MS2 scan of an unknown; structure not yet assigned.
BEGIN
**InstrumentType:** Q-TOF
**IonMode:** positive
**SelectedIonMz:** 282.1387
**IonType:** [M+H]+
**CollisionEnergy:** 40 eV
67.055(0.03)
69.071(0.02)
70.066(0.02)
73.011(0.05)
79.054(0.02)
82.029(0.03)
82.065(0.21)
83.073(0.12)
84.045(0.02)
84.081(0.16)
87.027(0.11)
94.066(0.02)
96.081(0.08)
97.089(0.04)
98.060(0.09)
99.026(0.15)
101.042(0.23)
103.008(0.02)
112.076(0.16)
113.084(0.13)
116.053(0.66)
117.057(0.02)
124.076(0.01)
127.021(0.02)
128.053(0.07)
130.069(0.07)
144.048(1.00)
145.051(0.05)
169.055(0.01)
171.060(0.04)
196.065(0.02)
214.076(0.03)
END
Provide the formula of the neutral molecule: C12H19N5OS
Which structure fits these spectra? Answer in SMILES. O=C1NCCCCC1Sc1nnnn1C1CCCC1
